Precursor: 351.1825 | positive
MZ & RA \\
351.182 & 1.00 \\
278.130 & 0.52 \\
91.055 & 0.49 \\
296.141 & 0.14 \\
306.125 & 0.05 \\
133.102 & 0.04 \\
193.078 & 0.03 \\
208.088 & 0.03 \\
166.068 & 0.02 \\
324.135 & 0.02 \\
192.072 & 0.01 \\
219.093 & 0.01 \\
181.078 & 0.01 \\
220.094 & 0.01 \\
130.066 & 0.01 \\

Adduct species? [M+H]+
What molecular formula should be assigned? C20H22N4O2
Please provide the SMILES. CCC(Cc1ccccc1)c1nc(-c2ccc(C(=O)N(C)C)nc2)no1
Instrument: Bruker timsTOF Pro 2
CE: 20/40/60 eV combined
CCS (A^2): 192.3
